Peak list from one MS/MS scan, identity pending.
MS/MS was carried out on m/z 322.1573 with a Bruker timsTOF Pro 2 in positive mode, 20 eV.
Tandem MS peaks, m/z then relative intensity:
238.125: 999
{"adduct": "[M+H]+", "neutral_mass": "321.1489", "precursor_ion": "C16H21FN3O3+", "fragments": "238.125 C13H17FNO2+", "formula": "C16H20FN3O3", "rdbe": "8", "groups": "tertiary amine, benzene ring, morpholine, aryl fluoride", "smiles": "Cc1noc(C2C(C)OCCN2CCOc2ccccc2F)n1", "name": "(2R,3S)-4-[2-(2-fluorophenoxy)ethyl]-2-methyl-3-(3-methyl-1,2,4-oxadiazol-5-yl)morpholine"}
